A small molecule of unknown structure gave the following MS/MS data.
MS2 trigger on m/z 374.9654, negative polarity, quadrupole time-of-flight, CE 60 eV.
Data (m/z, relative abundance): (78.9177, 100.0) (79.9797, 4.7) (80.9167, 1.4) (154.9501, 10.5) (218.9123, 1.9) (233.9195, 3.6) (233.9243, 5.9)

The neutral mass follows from [M-H]- as 374.9654 + 1.0073 = 375.9727 Da.
Allowing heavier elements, C12H13BrN2O5S fits at -0.5 ppm (RDBE 7).
Annotated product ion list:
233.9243 C6H5BrNO2S-, loss of C6H7NO3
154.9501 C6H4Br-, loss of C6H8N2O5S
79.9797 H2NO2S-, loss of C12H10BrNO3
78.9177 Br-, loss of C12H12N2O5S; bromide
Proposed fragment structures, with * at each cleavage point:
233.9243 *NS(=O)(=O)c1ccc(*)cc1Br
154.9501 *c1ccc(*)c(Br)c1
79.9797 *NS(*)(=O)=O
Name: 3-bromo-4-[(1-methyl-5-oxopyrrolidin-3-yl)sulfamoyl]benzoic acid; Formula: C12H13BrN2O5S; SMILES: CN1CC(NS(=O)(=O)c2ccc(C(=O)O)cc2Br)CC1=O
Chiral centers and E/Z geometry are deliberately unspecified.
